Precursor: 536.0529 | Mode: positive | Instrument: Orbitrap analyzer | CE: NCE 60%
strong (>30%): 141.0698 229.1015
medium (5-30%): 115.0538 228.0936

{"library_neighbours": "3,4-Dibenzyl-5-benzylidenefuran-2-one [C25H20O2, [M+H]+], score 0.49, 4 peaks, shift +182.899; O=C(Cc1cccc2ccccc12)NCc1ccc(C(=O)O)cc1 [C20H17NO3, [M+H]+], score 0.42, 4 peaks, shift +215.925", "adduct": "[M+H]+", "formula": "C27H22BrNO4S", "class": "Phenylpropanoids and polyketides / Cinnamic acids and derivatives", "smiles": "COc1ccc(Br)cc1S(=O)(=O)NC(=O)C=Cc1ccccc1Cc1ccc2ccccc2c1"}
